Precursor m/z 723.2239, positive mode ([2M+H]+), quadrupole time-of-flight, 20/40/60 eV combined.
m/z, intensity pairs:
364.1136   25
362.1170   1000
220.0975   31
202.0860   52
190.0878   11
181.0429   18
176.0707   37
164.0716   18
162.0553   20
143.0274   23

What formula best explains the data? C19H20ClNO4. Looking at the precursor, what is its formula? C38H41Cl2N2O8+. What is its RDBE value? 10. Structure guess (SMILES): Cc1ccc(Cl)c(OCC(O)COc2ccc3c(c2)CCC(=O)N3)c1.
